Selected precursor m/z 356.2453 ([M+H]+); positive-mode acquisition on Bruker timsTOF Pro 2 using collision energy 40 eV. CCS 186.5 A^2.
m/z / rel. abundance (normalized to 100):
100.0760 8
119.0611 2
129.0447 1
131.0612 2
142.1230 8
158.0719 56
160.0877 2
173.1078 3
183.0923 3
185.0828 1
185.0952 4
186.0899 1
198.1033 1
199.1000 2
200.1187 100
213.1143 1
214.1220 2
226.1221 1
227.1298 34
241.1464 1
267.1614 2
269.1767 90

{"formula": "C20H29N5O", "smiles": "CC(CNc1nc2ccccc2nc1N1CCCC1)CN1CCOCC1"}
